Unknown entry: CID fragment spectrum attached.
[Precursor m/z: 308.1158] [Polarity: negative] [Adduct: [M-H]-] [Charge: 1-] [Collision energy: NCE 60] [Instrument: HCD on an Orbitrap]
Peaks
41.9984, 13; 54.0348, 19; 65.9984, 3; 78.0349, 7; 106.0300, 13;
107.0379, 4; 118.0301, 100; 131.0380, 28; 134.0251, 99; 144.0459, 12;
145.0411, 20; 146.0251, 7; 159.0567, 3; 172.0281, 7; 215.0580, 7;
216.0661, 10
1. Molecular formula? C16H15N5O2
2. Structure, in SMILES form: Cn1nncc1C(=O)Nc1ccc(OCc2ccncc2)cc1
